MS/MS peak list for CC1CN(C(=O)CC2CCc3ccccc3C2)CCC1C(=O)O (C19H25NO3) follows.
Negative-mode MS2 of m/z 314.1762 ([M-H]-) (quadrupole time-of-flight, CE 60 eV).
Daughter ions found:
Peak m/z = 169.066, 166.124, 164.108, 142.087, 141.070, 138.091, 132.078, 129.072, 124.076, 106.067, 105.072, 98.063, 95.051, 91.055
rel_int = 75, 1000, 65, 520, 122, 54, 23, 55, 117, 40, 25, 27, 38, 50
ann = C12H9O-, C10H16NO-, C10H14NO-, C7H12NO2-, C11H9-, C8H12NO-, -, C10H9-, C7H10NO-, C7H8N-, C8H9-, C5H8NO-, C6H7O-, C7H7-
CCS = 189.2
